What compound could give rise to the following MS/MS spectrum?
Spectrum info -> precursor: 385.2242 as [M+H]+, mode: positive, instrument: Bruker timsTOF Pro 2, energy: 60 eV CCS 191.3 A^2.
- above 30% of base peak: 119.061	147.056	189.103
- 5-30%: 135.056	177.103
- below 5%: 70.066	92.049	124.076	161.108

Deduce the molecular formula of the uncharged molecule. C21H28N4O3
Structure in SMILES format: O=C(NC1CC1)C1CCCN1C(=O)CCn1c(=O)n(CCC)c2ccccc21
